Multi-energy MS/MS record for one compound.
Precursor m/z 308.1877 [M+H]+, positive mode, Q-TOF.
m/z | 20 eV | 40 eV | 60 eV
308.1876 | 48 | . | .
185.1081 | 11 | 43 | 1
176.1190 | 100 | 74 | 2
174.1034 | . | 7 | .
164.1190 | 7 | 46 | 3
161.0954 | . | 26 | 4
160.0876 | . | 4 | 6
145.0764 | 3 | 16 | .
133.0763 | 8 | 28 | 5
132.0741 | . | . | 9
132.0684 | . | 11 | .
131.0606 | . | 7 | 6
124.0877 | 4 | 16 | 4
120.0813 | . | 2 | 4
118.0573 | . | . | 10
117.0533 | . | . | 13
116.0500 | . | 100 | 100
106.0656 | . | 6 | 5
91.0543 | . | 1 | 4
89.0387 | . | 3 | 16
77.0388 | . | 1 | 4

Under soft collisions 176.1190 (C10H14N3+) leads; under hard collisions 116.0500 (C8H6N+) leads.
Major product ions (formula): 185.1081 C12H13N2+; 176.1190 C10H14N3+; 164.1190 C9H14N3+; 161.0954 C9H11N3+; 145.0764 C9H9N2+; 133.0763 C8H9N2+; 132.0684 C8H8N2+; 124.0877 C6H10N3+
State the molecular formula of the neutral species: C18H21N5
What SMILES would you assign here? CN(C)c1ccc(C2CCCN2Cc2ccccc2C#N)nn1
